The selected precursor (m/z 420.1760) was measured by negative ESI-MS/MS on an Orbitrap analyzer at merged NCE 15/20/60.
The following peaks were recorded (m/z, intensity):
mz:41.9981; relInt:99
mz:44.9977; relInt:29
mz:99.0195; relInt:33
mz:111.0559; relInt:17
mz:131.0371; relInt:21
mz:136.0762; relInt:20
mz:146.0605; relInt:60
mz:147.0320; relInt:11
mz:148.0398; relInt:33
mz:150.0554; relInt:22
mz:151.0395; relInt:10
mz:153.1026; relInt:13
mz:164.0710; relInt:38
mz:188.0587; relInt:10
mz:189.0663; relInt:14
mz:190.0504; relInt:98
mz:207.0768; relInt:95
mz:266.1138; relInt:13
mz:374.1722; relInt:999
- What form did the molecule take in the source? [M+HCOO]-
- Precursor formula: C20H26N3O7-
- What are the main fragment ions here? 374.1722 C19H24N3O5-; 207.0768 C10H11N2O3-; 190.0504 C10H8NO3-; 146.0605 C9H8NO-; 41.9981 CNO-
- Are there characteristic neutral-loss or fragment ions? 41.9981 = cyanate
- Predicted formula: C19H25N3O5
- How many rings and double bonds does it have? 9
- List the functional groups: amide, lactam, methoxy, benzene ring
- SMILES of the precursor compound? COc1cccc(C(=O)NCC(=O)NC2CCC(=O)NC2C2CCCO2)c1
